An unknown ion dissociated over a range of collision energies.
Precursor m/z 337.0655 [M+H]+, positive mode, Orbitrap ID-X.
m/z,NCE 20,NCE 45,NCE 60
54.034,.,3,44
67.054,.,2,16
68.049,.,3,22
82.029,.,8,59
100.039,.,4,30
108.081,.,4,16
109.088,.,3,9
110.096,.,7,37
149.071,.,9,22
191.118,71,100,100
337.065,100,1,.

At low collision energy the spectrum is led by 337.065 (C14H18BrN4O+); at high energy, 191.118 (C11H15N2O+) takes over.
{"fragments": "191.118 C11H15N2O+; 149.071 C8H9N2O+; 110.096 C7H12N+; 108.081 C7H10N+; 82.029 C4H4NO+; 68.049 C4H6N+; 67.054 C5H7+; 54.034 C3H4N+", "formula": "C14H17BrN4O", "smiles": "Brc1cnn(C2CC3CCC(C2)N3Cc2cocn2)c1"}
